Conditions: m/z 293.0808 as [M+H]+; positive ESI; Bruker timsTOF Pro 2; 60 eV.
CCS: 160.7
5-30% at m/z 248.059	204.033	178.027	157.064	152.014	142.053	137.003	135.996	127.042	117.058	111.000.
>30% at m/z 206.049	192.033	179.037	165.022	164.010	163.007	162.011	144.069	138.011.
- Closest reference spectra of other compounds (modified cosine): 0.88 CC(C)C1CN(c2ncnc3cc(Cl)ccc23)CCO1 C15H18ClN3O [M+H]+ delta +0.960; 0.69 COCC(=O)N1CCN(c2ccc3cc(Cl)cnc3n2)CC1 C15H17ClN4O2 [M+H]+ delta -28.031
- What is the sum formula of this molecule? C13H13ClN4O2
- Formula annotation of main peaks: 192.033 C9H7ClN3+, 165.022 C8H6ClN2+, 163.007 C8H4ClN2+
- Functional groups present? amide; benzene ring; morpholine; pyrimidine; aryl chloride
- Deduced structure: NC(=O)C1CN(c2ncnc3cc(Cl)ccc23)CCO1
